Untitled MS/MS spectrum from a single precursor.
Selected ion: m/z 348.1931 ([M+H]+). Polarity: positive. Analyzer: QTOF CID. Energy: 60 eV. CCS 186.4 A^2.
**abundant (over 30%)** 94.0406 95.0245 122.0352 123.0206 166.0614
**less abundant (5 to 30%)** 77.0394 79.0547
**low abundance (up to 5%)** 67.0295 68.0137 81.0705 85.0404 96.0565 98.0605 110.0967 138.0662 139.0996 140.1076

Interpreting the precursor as [M+H]+ gives M = 348.1931 - 1.0073, i.e. 347.1858 Da.
Searched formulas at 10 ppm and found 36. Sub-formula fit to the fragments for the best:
C11H25N9O2S +1.8 ppm, 100%
C18H25N3O4 +3.8 ppm, 100%
C13H23F2N7O2 -6.6 ppm, 100%
C12H26N7O3P +6.8 ppm, 100%
C11H22FN9O3 +8.2 ppm, 100%
Result: C18H25N3O4 (+3.8 ppm, RDBE 8). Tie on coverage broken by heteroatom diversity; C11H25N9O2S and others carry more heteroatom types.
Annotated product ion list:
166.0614 C7H8N3O2+, loss of C11H18O2
123.0206 C5H3N2O2+, loss of C13H23NO2
122.0352 C5H4N3O+, loss of C13H22O3
95.0245 C4H3N2O+, loss of C14H23NO3
94.0406 C4H4N3+, loss of C14H22O4
79.0547 C6H7+, loss of C12H19N3O4
77.0394 C6H5+, loss of C12H21N3O4
In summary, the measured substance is COC1CCC2OCCN(C(=O)c3cnc(OCC4CC4)cn3)C2C1, of composition C18H25N3O4.
